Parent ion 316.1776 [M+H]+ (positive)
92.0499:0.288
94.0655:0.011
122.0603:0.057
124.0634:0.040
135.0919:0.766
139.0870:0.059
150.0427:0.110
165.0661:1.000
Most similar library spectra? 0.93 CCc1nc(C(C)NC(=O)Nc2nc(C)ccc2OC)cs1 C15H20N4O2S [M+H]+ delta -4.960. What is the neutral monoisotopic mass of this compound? 315.1695. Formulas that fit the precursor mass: C16H21N5O2 (+2.5 ppm), C11H21F4N5O (+6.7 ppm), C13H25N5O2S (-8.2 ppm), C10H26ClN5O4 (+9.5 ppm), C13H22F5N3 (-9.7 ppm); 23 CHNOPSFCl formulas within 10 ppm. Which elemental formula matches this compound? C16H21N5O2. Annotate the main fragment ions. 165.0661 C8H9N2O2+; 139.0870 C7H11N2O+; 135.0919 C8H11N2+; 122.0603 C7H8NO+; 92.0499 C6H6N+. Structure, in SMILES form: C1(c2cc(CNC(=O)Nc3nc(C)ccc3OC)nn2C)CC1. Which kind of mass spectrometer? Bruker timsTOF Pro 2. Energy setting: 40 eV. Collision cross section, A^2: 177.1.
